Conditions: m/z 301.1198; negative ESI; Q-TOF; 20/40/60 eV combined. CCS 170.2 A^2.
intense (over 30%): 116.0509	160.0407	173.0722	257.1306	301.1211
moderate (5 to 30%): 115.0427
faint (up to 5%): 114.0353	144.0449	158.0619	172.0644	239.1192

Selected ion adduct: [M-H]-. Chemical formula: C16H18N2O4. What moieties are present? carboxylic acid, amide, benzene ring, indole. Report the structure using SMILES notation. O=C(O)CN(C(=O)c1cccc2cc[nH]c12)C1CCOCC1.
